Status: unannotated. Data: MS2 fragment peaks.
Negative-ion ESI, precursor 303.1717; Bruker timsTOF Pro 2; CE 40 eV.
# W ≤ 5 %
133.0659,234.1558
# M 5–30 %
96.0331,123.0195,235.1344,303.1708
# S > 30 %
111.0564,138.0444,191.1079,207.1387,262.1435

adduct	[M-H]-
formula	C17H24N2O3
smiles	Cc1noc(C)c1NC(=O)CC12CC3CC(CC(O)(C3)C1)C2
